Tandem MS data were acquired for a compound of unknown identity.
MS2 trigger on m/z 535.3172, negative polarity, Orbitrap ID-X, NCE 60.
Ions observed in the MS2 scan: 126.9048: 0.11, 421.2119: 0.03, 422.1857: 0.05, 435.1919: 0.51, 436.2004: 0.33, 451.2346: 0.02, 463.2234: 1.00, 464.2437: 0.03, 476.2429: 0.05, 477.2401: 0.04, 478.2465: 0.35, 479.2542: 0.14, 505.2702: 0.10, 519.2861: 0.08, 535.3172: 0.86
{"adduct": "[M-H]-", "formula": "C33H40N6O", "smiles": "CN1CCN(c2ccc3nc(-c4ccc5nc(-c6cc(C(C)(C)C)c(O)c(C(C)(C)C)c6)[nH]c5c4)[nH]c3c2)CC1"}
